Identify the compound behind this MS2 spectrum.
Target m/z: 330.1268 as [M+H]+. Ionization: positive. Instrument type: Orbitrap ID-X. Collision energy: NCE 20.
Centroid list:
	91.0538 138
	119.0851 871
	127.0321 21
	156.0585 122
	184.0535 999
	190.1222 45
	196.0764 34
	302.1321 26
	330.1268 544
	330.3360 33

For [M+H]+ the neutral molecule weighs 330.1268 - 1.0073 = 329.1195.
With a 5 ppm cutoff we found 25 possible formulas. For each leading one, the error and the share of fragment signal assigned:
C16H21ClFNO3 +0.4 ppm, 100%
C17H19N3O2S -0.8 ppm, 100%
C15H21FNO4P +0.9 ppm, 100%
C14H20FN3O3S -4.3 ppm, 100%
Rather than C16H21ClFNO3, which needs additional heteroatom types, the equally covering C17H19N3O2S is selected (-0.8 ppm, RDBE 10).
What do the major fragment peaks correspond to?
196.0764 C13H10NO+, loss of C4H10N2OS
190.1222 C12H16NO+, loss of C5H4N2OS
184.0535 C7H10N3OS+, loss of C10H10O
156.0585 C6H10N3S+, loss of C11H10O2
119.0851 C9H11+, loss of C8H9N3O2S
91.0538 C7H7+, loss of C10H13N3O2S; benzyl/tropylium
Fragment-to-structure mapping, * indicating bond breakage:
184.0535 *N1CCN(c2nccs2)C(=O)C1
119.0851 *C(CC)c1ccccc1
91.0538 *C(*)c1ccccc1
All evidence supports C17H19N3O2S with the connectivity CCC(C(=O)N1CCN(c2nccs2)C(=O)C1)c1ccccc1.
